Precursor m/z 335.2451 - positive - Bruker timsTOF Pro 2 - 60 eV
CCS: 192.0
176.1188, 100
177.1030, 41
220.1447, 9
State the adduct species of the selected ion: [M+H]+. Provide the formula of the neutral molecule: C18H30N4O2. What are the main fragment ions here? 220.1447 C12H18N3O+, 177.1030 C10H13N2O+, 176.1188 C10H14N3+. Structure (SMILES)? COC1CCN(CCNC(=O)c2cc(C3CCCCC3)n[nH]2)CC1.
